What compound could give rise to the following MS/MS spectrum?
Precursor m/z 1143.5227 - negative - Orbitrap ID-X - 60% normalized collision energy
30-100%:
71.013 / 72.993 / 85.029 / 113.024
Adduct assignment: [M-H]-. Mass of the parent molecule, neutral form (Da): 1144.5302. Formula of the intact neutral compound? C55H84O25. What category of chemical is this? Prenol lipids / Terpene glycosides. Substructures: carboxylic acid, ester, alcohol, glycoside. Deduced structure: CC(=O)OC1C(C)OC(OC(=O)C23CCC(C)(C)CC2C2=CCC4C5(C)CC(O)C(OC6OC(C(=O)O)C(O)C(O)C6O)C(C)(C(=O)O)C5CCC4(C)C2(C)CC3)C(OC2OC(C)C(O)C(O)C2O)C1OC1OCC(O)(CO)C1O.
